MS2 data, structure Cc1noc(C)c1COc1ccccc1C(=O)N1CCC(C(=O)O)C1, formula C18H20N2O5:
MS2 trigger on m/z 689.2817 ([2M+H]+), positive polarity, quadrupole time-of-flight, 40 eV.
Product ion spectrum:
**MAJOR [30-100%]** 236.093
**MODERATE [5-30%]** 237.091 116.072 110.060
**MINOR [0-5%]** 214.088 202.002 121.029 121.024 110.016
CCS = 245.6
